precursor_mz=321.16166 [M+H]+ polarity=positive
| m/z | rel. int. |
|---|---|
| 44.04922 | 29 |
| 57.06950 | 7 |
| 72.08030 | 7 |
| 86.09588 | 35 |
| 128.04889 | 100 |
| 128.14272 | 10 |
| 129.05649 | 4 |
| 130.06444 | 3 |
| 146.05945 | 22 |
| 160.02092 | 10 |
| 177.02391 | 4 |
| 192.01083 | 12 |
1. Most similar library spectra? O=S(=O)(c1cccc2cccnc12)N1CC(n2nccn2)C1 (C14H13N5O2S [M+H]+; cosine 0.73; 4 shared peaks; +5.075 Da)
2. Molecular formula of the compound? C17H24N2O2S
3. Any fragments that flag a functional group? 57.06950 = butyl cation
4. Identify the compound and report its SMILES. N(CCCC)(CCCC)S(=O)(=O)c1cccc2cccnc12
5. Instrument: Orbitrap ID-X
6. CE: NCE 60
